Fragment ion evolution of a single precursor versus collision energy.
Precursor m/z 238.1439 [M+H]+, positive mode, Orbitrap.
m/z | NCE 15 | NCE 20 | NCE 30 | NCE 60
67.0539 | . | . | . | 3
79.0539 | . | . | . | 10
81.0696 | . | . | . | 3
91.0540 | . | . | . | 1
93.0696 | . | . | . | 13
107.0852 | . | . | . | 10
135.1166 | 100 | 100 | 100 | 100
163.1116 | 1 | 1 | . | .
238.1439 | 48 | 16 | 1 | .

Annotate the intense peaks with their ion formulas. 135.1166 C10H15+, 93.0696 C7H9+. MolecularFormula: C13H19NO3. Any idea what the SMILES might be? O=C(O)CNC(=O)C12CC3CC(CC(C3)C1)C2.
